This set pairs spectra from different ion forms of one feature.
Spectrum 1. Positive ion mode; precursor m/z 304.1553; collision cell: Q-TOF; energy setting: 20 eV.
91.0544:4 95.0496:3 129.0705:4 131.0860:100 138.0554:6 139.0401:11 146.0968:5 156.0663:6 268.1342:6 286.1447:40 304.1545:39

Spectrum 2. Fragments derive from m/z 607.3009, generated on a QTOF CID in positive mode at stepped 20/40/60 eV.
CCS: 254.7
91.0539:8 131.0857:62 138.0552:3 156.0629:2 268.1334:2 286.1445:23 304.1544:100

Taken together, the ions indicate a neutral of 303.1480 from 304.1553 as [M+H]+; 303.1468 from 607.3009 as [2M+H]+.
{"formula": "C17H21NO4", "fragments": "from the [M+H]+ precursor, 286.1447 C17H20NO3+, 268.1342 C17H18NO2+, 139.0401 C7H7O3+, 138.0554 C7H8NO2+, 131.0860 C10H11+", "smiles": "O=C(NC1CC(c2ccccc2)C1)C1=CC(O)C(O)C(O)C1", "name": "(3R,4S,5R)-3,4,5-trihydroxy-N-[(1r,3r)-3-phenylcyclobutyl]cyclohex-1-ene-1-carboxamide"}
